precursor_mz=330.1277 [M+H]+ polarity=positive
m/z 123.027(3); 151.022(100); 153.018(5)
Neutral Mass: 329.1198
Formula: C17H19N3O2S
Smiles: O=C(c1cc2c(s1)CCC2)N1CCCC1c1noc(C2CC2)n1
Instrument: Bruker timsTOF Pro 2
Collision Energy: 40 eV
Ccs: 177.4
